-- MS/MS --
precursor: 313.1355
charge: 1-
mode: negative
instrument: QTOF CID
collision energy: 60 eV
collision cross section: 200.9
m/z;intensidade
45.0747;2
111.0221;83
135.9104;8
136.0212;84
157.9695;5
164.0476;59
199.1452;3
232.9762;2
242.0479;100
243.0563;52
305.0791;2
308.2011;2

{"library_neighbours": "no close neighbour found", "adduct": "[M-H]-", "formula": "C18H19FN2O2", "smiles": "Cc1cncc(C(=O)NC2CC(C)(C)Oc3cc(F)ccc32)c1"}
